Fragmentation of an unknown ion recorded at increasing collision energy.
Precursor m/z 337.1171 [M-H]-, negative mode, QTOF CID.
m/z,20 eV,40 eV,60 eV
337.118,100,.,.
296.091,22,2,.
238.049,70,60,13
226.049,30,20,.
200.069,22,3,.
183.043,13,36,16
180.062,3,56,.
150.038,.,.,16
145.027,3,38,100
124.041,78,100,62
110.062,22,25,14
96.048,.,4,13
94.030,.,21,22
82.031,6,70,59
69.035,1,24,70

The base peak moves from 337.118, C17H16F3N2O2-, at the lowest energy to 145.027, C7H4F3-, at the highest.
1. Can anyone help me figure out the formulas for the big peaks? 226.049 C11H7F3NO-; 200.069 C10H9F3N-; 183.043 C10H6F3-; 180.062 C10H8F2N-; 145.027 C7H4F3-; 124.041 C6H6NO2-; 94.030 C5H4NO-; 69.035 C4H5O-
2. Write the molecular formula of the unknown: C17H17F3N2O2
3. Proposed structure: Cc1noc(C)c1CC(=O)NC1CC1c1ccc(C(F)(F)F)cc1
4. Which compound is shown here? 2-(3,5-dimethyl-1,2-oxazol-4-yl)-N-[(1R,2S)-2-[4-(trifluoromethyl)phenyl]cyclopropyl]acetamide
